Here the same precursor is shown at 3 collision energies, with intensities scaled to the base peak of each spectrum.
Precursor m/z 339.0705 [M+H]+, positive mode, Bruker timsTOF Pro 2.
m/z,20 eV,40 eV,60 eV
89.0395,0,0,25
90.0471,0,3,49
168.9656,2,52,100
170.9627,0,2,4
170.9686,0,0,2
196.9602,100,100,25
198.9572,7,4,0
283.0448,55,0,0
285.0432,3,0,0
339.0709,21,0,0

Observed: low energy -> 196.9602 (C8H6BrO+) base peak; high energy -> 168.9656 (C7H6Br+) base peak.
Assign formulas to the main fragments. 283.0448 C12H16BrN2O+, 196.9602 C8H6BrO+, 168.9656 C7H6Br+, 90.0471 C7H6+, 89.0395 C7H5+
Which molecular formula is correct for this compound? C15H19BrN2O2
Record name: 1-[4-(3-bromo-5-methylbenzoyl)piperazin-1-yl]propan-1-one
Give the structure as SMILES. CCC(=O)N1CCN(C(=O)c2cc(C)cc(Br)c2)CC1
